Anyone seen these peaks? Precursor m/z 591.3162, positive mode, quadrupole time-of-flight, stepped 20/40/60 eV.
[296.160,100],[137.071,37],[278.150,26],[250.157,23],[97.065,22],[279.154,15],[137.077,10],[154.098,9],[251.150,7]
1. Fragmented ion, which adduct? [2M+H]+
2. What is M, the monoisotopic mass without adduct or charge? 295.1532
3. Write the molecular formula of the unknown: C14H21N3O4
4. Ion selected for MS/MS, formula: C28H43N6O8+
5. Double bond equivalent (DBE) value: 6
6. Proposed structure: c1c(C(=O)NCC2(C(=O)O)CCOCC2)n[nH]c1C(C)C
7. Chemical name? 4-({[5-(propan-2-yl)-1H-pyrazol-3-yl]formamido}methyl)oxane-4-carboxylic acid
